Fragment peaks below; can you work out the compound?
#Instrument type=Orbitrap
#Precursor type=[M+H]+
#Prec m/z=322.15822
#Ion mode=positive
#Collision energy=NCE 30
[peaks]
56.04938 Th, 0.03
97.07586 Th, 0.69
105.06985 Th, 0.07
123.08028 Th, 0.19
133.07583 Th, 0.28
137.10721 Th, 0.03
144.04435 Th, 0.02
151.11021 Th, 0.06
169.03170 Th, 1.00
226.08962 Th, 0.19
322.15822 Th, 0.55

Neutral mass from [M+H]+: 322.15822 - 1.0073 = 321.1509 Da.
Even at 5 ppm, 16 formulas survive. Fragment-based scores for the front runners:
C16H23N3O2S -0.5 ppm, 100%
C14H17F2N7 -1.3 ppm, 92%
C13H24FN3O3S -4.0 ppm, 88%
C11H18F3N7O -4.8 ppm, 53%
Highest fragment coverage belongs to C16H23N3O2S, which deviates by -0.5 ppm and has RDBE 7.
Product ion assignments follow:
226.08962 C11H16NO2S+, loss of C5H8N2
169.03170 C8H9O2S+, loss of C8H15N3
151.11021 C8H13N3+, loss of C8H11O2S
133.07583 C8H9N2+, loss of C8H15NO2S
105.06985 C8H9+, loss of C8H15N3O2S
97.07586 C5H9N2+, loss of C11H15NO2S
56.04938 C3H6N+, loss of C13H18N2O2S
Verdict: N-[2-(3,5-Dimethyl-pyrazol-1-yl)-propyl]-3,4-dimethyl-benzenesulfonamide, formula C16H23N3O2S, SMILES N(CC(C)n1nc(C)cc1C)S(=O)(=O)c1ccc(C)c(C)c1.
